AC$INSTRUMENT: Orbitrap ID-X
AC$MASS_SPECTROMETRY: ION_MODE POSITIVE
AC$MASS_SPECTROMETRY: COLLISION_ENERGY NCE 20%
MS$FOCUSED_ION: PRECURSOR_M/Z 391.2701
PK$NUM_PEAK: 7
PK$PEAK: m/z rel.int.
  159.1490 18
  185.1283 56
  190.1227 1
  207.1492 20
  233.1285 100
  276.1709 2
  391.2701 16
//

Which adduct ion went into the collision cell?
[M+H]+
Assigned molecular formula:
C21H34N4O3
Can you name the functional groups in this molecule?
methoxy; tertiary amine; aniline nitrogen; urea; benzene ring; piperidine; morpholine
Write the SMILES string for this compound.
COc1ccccc1N1CCC(NC(=O)NCCN2CCOC(C)(C)C2)CC1
